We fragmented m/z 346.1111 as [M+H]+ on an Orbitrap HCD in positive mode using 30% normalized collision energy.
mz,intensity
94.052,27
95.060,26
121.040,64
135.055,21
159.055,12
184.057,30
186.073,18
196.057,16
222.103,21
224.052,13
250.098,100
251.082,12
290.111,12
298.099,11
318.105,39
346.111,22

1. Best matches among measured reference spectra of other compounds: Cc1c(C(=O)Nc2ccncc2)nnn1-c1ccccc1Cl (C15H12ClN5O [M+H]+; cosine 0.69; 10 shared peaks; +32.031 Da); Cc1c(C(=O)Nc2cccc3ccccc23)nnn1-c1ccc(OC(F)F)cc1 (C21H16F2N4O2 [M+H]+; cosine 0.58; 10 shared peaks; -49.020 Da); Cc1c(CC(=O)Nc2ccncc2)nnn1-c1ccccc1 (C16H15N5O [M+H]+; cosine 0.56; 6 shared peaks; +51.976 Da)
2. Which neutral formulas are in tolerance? C16H13F2N5O2 (+0.3 ppm), C21H16ClN3 (+1.6 ppm), C16H21F2NOS2 (+1.6 ppm), C20H21Cl2N (-3.7 ppm); 37 CHNOPSFCl formulas within 5 ppm
3. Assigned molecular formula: C16H13F2N5O2
4. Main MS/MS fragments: 159.055 C9H7N2O+, 121.040 C6H5N2O+, 95.060 C5H7N2+
5. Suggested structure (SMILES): Cc1c(C(=O)Nc2cccnc2)nnn1-c1ccc(OC(F)F)cc1
